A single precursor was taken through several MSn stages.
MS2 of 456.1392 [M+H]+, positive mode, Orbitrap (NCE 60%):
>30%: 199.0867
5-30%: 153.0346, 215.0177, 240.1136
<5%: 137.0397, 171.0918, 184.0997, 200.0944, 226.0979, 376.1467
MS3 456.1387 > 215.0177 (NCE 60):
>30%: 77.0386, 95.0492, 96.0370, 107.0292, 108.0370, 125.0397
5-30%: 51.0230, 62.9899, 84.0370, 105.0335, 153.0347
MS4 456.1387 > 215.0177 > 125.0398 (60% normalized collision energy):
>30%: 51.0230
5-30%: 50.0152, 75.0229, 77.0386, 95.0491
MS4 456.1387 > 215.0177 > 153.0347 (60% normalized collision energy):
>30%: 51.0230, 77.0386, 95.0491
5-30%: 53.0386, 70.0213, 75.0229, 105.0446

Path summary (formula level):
C23H23FN3O4S+ -(C14H15N3O)-> C9H8FO3S+ -(CH2OS)-> C8H6FO2+
Which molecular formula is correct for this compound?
C23H22FN3O4S
Candidate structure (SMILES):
Cc1c(C(=O)N2CCOc3ccc(-c4ccc(N)nc4)cc3C2)ccc(S(C)(=O)=O)c1F
